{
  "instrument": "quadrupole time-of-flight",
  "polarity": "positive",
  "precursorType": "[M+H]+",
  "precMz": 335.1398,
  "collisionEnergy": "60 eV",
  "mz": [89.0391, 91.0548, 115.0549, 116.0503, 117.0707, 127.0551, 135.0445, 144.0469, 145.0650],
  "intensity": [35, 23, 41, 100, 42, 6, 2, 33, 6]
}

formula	C20H18N2O3
smiles	N#CCc1cccc(C(=O)N2CCCC2c2ccc3c(c2)OCO3)c1
name	2-{3-[2-(1,3-dioxaindan-5-yl)pyrrolidine-1-carbonyl]phenyl}acetonitrile
